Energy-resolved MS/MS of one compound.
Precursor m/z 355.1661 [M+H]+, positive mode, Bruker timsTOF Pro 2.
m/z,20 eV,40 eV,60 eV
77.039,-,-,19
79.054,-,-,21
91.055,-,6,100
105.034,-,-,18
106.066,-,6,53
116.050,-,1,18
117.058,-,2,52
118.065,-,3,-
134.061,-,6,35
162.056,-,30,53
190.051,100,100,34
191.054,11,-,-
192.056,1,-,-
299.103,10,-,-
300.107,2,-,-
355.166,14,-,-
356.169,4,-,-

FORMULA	C20H22N2O4
SMILES	CC(C)(C)c1ccc(O)c(NC(=O)c2cccc(N3CCOC3=O)c2)c1
